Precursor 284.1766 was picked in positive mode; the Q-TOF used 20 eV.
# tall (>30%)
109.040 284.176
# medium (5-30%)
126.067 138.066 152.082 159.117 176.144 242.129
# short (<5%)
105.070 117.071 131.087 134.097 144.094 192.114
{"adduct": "[M+H]+", "neutral_mass": "283.1685", "formula": "C17H21N3O", "rdbe": "9", "smiles": "Cc1cc(C(=O)N2CC(c3ccccc3C)CC2C)[nH]n1"}
